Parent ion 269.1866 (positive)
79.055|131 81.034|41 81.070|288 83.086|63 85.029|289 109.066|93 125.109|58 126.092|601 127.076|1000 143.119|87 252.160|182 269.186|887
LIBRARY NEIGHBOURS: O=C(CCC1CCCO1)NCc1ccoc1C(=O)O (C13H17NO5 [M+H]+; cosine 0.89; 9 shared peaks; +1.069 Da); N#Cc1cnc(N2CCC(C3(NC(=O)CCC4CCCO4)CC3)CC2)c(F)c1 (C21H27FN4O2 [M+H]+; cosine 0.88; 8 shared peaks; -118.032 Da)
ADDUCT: [M+H]+
NEUTRAL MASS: 268.1787
FORMULA: C14H24N2O3
FRAGMENTS: 252.160 C14H22NO3+; 127.076 C7H11O2+; 126.092 C7H12NO+; 85.029 C4H5O2+; 81.070 C6H9+
RDBE: 4
SMILES: C(CC(=O)NC1CCCC(C(N)=O)C1)C1CCCO1
NAME: 3-[3-(oxolan-2-yl)propanamido]cyclohexane-1-carboxamide
INSTRUMENT: Bruker timsTOF Pro 2
COLLISION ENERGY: stepped 20/40/60 eV
CCS: 164.0
